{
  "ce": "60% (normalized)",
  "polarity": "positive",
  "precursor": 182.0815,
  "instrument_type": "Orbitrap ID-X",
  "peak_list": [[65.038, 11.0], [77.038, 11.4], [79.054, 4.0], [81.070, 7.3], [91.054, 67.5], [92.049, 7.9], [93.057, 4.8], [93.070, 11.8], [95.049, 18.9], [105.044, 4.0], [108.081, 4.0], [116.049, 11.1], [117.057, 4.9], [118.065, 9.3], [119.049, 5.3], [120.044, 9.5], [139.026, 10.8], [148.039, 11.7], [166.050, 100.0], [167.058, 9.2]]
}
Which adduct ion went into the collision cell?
[M+H]+
Molecular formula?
C9H11NO3
Main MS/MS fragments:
166.050 C8H8NO3+; 148.039 C8H6NO2+; 139.026 C6H5NO3+; 120.044 C7H6NO+; 116.049 C8H6N+
Structure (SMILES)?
CC(C)c1cc(C(=O)O)cc(=O)[nH]1
